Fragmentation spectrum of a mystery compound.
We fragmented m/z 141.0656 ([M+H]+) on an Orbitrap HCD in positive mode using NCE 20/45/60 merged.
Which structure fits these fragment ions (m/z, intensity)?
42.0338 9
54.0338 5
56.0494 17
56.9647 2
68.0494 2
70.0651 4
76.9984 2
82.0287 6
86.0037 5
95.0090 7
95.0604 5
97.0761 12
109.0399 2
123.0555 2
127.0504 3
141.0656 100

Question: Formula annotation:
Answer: C6H8N2O2
Question: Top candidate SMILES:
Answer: Cc1ncn(C)c1C(=O)O
